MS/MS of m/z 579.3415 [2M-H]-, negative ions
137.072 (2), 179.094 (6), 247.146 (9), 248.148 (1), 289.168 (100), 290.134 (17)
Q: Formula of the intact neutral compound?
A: C15H22N4O2
Q: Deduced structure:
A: C=C(C)CC(C)C(=O)N1CCC(c2cc(O)nc(N)n2)C1
Q: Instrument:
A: Bruker timsTOF Pro 2
Q: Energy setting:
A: stepped 20/40/60 eV
Q: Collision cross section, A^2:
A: 269.7
